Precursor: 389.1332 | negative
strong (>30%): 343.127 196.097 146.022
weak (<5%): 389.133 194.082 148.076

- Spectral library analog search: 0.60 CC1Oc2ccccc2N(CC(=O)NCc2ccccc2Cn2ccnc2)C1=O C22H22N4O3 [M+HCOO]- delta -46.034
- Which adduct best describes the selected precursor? [M+HCOO]-
- Candidate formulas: C16H19F3N2O3 (+0.6 ppm), C13H26ClFN2O3S (+3.9 ppm), C11H26ClN4O4P (-8.8 ppm); 71 CHNOPSFCl formulas within 10 ppm
- What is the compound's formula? C16H19F3N2O3
- Can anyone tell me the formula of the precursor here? C17H20F3N2O5-
- Which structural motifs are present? amide; alcohol; pyridine; trifluoromethyl
- Elucidated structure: O=C(NCC12CCCC(CO)(CO1)C2)c1cccnc1C(F)(F)F
- Identity: N-{[1-(hydroxymethyl)-6-oxabicyclo[3.2.1]octan-5-yl]methyl}-2-(trifluoromethyl)pyridine-3-carboxamide
- Which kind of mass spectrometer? Bruker timsTOF Pro 2
- Collision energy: 20/40/60 eV combined
- Collision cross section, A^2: 182.2
